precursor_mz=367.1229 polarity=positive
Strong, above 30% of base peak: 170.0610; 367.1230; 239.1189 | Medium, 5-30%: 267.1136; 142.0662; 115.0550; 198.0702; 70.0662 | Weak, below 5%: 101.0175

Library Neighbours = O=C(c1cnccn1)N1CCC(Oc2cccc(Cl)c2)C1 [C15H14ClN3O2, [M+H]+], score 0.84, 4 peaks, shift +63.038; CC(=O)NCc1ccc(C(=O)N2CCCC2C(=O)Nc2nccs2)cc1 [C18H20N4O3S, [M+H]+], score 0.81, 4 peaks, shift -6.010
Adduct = [M+H]+
Neutral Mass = 366.1150
Formula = C19H18N4O2S
Groups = amide, benzene ring, pyridine, pyrrolidine, thiazole
Smiles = O=C(Nc1nccs1)C1CCCN1C(=O)Cc1cnc2ccccc2c1
Name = 1-[2-(quinolin-3-yl)acetyl]-N-(1,3-thiazol-2-yl)pyrrolidine-2-carboxamide
Instrument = Bruker timsTOF Pro 2
Collision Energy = 20/40/60 eV combined
Ccs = 180.0
